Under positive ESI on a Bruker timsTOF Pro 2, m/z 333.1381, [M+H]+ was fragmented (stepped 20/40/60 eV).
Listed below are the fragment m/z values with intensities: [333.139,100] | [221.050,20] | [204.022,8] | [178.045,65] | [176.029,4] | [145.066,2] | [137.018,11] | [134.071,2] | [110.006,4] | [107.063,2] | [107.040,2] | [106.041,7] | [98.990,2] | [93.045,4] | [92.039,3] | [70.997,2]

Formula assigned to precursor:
C16H21N4O2S+
What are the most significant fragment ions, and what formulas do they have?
221.050 C9H9N4OS+, 204.022 C9H6N3OS+, 178.045 C8H8N3S+, 176.029 C8H6N3S+, 137.018 C6H5N2S+, 110.006 C5H4NS+
Identify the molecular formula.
C16H20N4O2S
Anyone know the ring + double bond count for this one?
9
Structure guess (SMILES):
Cc1nc(-c2ncccn2)sc1C(=O)NC1CCC(CO)CC1
